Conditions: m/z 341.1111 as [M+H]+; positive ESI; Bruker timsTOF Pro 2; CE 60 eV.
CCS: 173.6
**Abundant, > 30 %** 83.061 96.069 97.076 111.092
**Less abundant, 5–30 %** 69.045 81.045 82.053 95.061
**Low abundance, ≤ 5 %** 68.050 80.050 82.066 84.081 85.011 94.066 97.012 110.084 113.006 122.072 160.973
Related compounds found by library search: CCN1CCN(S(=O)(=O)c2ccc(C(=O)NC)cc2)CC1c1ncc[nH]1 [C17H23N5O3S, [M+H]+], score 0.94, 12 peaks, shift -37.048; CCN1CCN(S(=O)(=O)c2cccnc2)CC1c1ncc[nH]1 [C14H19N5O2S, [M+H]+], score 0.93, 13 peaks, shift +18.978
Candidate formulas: C11H13FN8O4 (-1.6 ppm), C14H20N4O2S2 (+3.1 ppm), C15H20ClF3O3 (-4.4 ppm), C24H17Cl (+5.7 ppm); 88 CHNOPSFCl formulas within 10 ppm
Formula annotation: C14H20N4O2S2
Annotate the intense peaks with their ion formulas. 111.092 C6H11N2+; 97.076 C5H9N2+; 96.069 C5H8N2+; 95.061 C5H7N2+; 83.061 C4H7N2+
Q: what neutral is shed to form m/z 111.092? C8H10N2O2S2
How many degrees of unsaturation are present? 7
Structure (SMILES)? CCN1CCN(S(=O)(=O)c2ccc(C)s2)CC1c1ncc[nH]1
